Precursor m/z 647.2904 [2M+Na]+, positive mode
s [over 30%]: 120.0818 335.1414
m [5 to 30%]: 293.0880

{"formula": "C15H24N2O3S", "fragments": "120.0818 C8H10N+", "rdbe": "5", "groups": "amide, sulfonamide, benzene ring", "smiles": "CC(C)NS(=O)(=O)Cc1ccccc1CNC(=O)C(C)C", "instrument": "Bruker timsTOF Pro 2", "collision_energy": "60 eV", "ccs": "242.9"}
